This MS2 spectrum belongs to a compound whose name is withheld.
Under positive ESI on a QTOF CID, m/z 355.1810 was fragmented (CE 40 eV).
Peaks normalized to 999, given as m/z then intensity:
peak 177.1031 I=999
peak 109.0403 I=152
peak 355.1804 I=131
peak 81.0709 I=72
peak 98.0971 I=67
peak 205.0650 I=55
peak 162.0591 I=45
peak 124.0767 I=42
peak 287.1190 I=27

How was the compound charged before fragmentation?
[M+H]+
What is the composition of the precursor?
C16H27N4O3S+
Product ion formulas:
177.1031 C10H13N2O+; 162.0591 C6H12NO2S+; 124.0767 C7H10NO+; 109.0403 C5H5N2O+; 98.0971 C6H12N+; 81.0709 C6H9+
Which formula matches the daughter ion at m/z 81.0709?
C6H9+
Suggest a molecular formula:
C16H26N4O3S
Functional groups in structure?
amide, sulfonamide, piperidine, pyrazole
Structure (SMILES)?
C1CCC(c2cc(C(=O)N3CCCC(CS(N)(=O)=O)C3)n(C)n2)C1
